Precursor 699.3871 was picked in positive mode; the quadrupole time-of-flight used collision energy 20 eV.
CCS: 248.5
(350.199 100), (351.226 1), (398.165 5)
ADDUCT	[2M+H]+
NEUTRAL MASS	349.1903
FORMULA	C20H23N5O
